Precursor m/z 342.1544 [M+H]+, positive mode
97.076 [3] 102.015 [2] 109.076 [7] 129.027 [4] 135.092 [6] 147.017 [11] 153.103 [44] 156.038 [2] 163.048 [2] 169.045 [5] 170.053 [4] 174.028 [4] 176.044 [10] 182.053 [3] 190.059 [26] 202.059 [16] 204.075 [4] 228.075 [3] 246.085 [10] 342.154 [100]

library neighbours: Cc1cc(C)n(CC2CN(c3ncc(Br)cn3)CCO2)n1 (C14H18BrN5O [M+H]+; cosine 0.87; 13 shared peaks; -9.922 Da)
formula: C15H18F3N5O
precursor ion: C15H19F3N5O+
fragments: 202.059 C8H7F3N3+, 190.059 C7H7F3N3+, 176.044 C6H5F3N3+, 153.103 C8H13N2O+, 147.017 C5H2F3N2+
groups: morpholine; pyrazole; pyrimidine; trifluoromethyl
smiles: c1cnc(N2CCOC(Cn3nc(C)cc3C)C2)nc1C(F)(F)F
instrument: Bruker timsTOF Pro 2
collision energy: stepped 20/40/60 eV
ccs: 172.3
